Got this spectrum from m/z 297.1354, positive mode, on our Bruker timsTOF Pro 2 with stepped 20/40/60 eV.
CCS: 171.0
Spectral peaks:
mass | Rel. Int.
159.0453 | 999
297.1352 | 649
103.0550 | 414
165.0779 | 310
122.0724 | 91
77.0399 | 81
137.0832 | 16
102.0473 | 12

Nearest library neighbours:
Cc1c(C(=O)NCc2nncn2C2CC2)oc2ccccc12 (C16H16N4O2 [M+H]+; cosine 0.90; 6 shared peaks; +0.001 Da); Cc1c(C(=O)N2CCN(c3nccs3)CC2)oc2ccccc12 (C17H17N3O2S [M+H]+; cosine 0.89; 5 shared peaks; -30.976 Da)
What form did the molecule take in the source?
[M+H]+
Determine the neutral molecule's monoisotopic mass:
296.1273
Possible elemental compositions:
C16H16N4O2 (+2.7 ppm), C10H18F2N4O4 (-5.0 ppm), C12H22ClFN2O3 (-7.3 ppm), C13H20N4O2S (-8.7 ppm); 29 CHNOPSFCl formulas within 10 ppm
Suggest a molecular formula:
C16H16N4O2
What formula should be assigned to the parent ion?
C16H17N4O2+
Which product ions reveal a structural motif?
77.0399 = phenyl
Proposed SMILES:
Cc1cccc2oc(C(=O)N3CCC(c4nnc[nH]4)C3)cc12
